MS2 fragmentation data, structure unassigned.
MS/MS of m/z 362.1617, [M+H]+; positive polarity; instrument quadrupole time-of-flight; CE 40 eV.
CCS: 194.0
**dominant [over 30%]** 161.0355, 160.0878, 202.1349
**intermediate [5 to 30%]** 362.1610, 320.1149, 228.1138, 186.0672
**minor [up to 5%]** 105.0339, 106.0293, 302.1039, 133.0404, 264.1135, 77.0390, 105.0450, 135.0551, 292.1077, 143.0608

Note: [M+H]+ assumed; M = 362.1617 - 1.0073 = 361.1544 Da.
Of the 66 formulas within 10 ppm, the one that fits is C20H19N5O2 (+1.5 ppm, RDBE 14).
Working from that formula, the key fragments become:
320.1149 C17H14N5O2+, loss of propene (C3H6)
228.1138 C13H14N3O+, loss of C7H6N2O
202.1349 C12H16N3+, loss of C8H4N2O2
186.0672 C10H8N3O+, loss of C10H12N2O
161.0355 C8H5N2O2+, loss of C12H15N3
160.0878 C9H10N3+, loss of C11H10N2O2
105.0339 C7H5O+, loss of C13H15N5O
Substructures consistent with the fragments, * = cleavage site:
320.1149 *n1ccnc1-c1cccc(NC(=O)c2cc(-c3ccco3)[nH]n2)c1
228.1138 *C(=O)Nc1cccc(-c2nccn2CCC)c1
202.1349 *Nc1cccc(-c2nccn2CCC)c1
161.0355 *C(=O)c1cc(-c2ccco2)[nH]n1
The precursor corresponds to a C20H19N5O2 species with structure c1c(NC(=O)c2cc(-c3ccco3)[nH]n2)cccc1-c1nccn1CCC.
